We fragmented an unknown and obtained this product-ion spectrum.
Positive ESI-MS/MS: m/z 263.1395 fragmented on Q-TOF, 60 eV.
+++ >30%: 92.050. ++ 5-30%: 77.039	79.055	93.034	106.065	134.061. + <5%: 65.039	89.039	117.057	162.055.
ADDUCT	[M+H]+
FORMULA	C14H18N2O3
SMILES	CC(=O)Nc1cccc(C(=O)N2CCOC(C)C2)c1
NAME	N-[3-(2-methylmorpholine-4-carbonyl)phenyl]acetamide
